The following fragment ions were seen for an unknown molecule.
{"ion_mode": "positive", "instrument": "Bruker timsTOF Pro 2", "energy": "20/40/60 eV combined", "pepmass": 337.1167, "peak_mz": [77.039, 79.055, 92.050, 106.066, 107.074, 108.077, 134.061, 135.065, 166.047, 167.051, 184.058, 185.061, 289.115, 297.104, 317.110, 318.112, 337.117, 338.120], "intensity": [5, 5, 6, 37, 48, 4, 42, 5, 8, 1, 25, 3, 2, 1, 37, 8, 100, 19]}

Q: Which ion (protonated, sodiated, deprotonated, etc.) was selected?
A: [M+H]+
Q: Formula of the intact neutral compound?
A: C17H15F3N2O2
Q: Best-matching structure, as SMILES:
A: c1cc2c(cc1C(F)(F)F)N(C(=O)Cc1ccc(C)nc1)CCO2
